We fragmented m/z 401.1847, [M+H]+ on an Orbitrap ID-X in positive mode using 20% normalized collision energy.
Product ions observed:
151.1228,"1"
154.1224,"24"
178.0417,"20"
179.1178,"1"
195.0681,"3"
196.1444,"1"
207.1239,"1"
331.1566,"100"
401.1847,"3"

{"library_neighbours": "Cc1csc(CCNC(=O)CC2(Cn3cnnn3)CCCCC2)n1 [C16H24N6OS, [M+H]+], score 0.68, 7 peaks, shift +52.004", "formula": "C20H25ClN6O", "class": "Indoles and derivatives / Indoles", "smiles": "O=C(CC1(Cn2cnnn2)CCCCC1)NCCc1c[nH]c2ccc(Cl)cc12"}
